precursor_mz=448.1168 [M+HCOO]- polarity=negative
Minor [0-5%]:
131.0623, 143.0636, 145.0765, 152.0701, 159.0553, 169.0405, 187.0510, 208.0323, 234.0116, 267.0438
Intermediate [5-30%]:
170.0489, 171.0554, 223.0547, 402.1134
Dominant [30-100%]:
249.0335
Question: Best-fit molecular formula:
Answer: C19H21N3O5S
Question: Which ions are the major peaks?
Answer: 402.1134 C19H20N3O5S-, 249.0335 C11H9N2O3S-, 223.0547 C10H11N2O2S-
Question: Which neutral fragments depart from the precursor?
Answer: CH2O2 (formic acid from the adduct) to 402.1134
Question: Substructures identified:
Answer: amide, sulfone, benzene ring, morpholine, furan, imidazole
Question: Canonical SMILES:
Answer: CS(=O)(=O)Cc1nc2ccccc2n1CC(=O)N1CCOCC1c1ccco1
Question: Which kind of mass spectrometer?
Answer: Bruker timsTOF Pro 2
Question: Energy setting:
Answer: 20/40/60 eV combined
